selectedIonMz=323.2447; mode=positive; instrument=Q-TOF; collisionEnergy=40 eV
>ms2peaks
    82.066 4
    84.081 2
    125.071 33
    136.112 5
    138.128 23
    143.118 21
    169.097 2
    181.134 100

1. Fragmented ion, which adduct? [M+H]+
2. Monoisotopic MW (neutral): 322.2369
3. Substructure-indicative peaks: 84.081 = tetrahydropyridinium (piperidine type)
4. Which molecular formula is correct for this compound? C17H30N4O2
5. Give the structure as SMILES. C=C(C)CN1CCC(NC(=O)N2CCN3CCOCC3C2)CC1
